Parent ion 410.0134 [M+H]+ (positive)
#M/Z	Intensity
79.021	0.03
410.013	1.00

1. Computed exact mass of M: 409.0062
2. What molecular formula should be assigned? C19H12BrN3O3
3. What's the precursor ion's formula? C19H13BrN3O3+
4. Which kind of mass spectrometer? Orbitrap ID-X
5. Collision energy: NCE 20
